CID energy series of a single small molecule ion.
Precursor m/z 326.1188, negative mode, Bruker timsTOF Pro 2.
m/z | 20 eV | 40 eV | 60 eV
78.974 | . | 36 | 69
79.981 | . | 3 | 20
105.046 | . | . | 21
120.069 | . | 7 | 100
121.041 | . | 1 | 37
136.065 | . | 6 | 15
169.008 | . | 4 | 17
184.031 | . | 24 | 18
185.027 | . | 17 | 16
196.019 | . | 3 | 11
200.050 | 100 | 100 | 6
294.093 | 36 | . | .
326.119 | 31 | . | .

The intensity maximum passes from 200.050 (C7H10N3O2S-) at low energy to 120.069 (C7H8N2-) at high energy.
- Which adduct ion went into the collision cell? [M-H]-
- Assigned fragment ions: 294.093 C13H16N3O3S-, 200.050 C7H10N3O2S-, 196.019 C7H6N3O2S-, 184.031 C7H8N2O2S-, 169.008 C6H5N2O2S-, 120.069 C7H8N2-, 79.981 H2NO2S-, 78.974 HNO2S-
- what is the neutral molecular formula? C14H21N3O4S
- Suggested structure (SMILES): C1(CC(=O)Nc2cc(S(N)(=O)=O)ccc2NC)(OC)CCC1
- Exam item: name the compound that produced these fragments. 2-(1-methoxycyclobutyl)-N-[2-(methylamino)-5-sulfamoylphenyl]acetamide
